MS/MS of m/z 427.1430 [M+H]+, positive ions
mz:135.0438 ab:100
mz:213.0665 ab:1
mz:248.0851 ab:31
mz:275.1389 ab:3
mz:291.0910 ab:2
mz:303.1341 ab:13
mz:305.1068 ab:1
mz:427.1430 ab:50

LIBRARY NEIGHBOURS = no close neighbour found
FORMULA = C21H22N4O4S
DIAGNOSTIC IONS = 135.0438 = methylenedioxybenzyl or methoxybenzoyl
SMILES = n1oc(C2CCN(CC(=O)NCc3ccc4c(c3)OCO4)CC2)nc1-c1cccs1
INSTRUMENT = Orbitrap ID-X
COLLISION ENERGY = NCE 20
